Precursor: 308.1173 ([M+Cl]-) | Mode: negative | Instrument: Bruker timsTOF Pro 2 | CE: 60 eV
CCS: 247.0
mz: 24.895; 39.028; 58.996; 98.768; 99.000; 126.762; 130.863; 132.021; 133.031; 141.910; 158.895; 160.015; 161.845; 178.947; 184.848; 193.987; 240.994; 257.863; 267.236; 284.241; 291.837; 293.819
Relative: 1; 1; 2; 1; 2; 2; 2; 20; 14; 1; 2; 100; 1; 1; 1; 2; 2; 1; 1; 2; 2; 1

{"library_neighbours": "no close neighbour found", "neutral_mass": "273.1477", "formula": "C15H19N3O2", "rdbe": "8", "smiles": "Cc1noc2ncc(NC(=O)CCC3CCCC3)cc12"}
